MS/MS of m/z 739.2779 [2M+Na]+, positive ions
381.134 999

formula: C18H19FN4O3
instrument: Bruker timsTOF Pro 2
collision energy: 20/40/60 eV combined
ccs: 261.2
